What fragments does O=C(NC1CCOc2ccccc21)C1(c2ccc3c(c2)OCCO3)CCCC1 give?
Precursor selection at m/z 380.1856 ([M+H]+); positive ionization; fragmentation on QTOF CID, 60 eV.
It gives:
faint (below 5%): m/z 162.068 [C10H10O2+]
moderate (5-30%): m/z 77.039 [C6H5+] / 79.055 [C6H7+] / 103.055 [C8H7+] / 203.107 [C13H15O2+]
intense (above 30% of base peak): m/z 105.071 [C8H9+] / 133.066 [C9H9O+] / 149.061 [C9H9O2+]
